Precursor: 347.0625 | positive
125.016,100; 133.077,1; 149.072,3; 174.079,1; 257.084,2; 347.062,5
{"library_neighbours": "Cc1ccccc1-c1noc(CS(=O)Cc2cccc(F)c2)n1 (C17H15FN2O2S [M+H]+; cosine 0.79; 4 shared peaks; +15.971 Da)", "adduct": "[M+H]+", "formula": "C17H15ClN2O2S", "smiles": "Cc1cccc(-c2noc(CS(=O)Cc3ccccc3Cl)n2)c1", "instrument": "Bruker timsTOF Pro 2", "collision_energy": "20 eV", "ccs": "170.5"}
